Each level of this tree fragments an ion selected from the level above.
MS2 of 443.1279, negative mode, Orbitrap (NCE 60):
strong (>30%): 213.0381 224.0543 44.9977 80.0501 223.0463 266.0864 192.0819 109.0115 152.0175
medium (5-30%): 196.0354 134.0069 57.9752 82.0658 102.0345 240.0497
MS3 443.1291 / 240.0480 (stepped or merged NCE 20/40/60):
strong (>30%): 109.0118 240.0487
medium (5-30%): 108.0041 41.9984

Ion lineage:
C22H23N2O6S-, minus C8H13NO5 gives C14H10NOS-
- What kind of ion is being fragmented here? [M+HCOO]-
- Formula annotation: C21H22N2O4S
- Resolved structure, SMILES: N1(C(=O)C(c2ccccc2)n2sc3ccccc3c2=O)CC(CO)C(CO)C1
